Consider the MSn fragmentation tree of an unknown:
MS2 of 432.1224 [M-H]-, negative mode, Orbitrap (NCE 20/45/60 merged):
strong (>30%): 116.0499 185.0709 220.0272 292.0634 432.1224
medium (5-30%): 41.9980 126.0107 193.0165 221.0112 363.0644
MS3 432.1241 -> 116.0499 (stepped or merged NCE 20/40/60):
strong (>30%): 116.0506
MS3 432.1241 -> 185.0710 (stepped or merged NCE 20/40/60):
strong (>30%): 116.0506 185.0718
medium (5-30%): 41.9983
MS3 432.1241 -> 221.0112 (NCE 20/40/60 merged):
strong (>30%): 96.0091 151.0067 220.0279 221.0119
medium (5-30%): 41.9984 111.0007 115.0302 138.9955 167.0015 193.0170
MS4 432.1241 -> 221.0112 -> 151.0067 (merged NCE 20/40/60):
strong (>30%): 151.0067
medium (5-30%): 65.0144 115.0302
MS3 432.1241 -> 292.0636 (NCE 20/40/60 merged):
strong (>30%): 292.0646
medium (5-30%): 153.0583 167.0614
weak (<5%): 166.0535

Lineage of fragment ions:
C23H19ClN5O2- -(C15H13ClN4O2)-> C8H6N-
C23H19ClN5O2- -(C12H10ClN3O)-> C11H9N2O-
Formula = C23H20ClN5O2
Smiles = O=C(c1cc2ccccc2[nH]1)N1CCN(c2ccc(=O)n(-c3ccc(Cl)cc3)n2)CC1
Name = 2-(4-CHLOROPHENYL)-6-[4-(1H-INDOLE-2-CARBONYL)PIPERAZIN-1-YL]-2,3-DIHYDROPYRIDAZIN-3-ONE
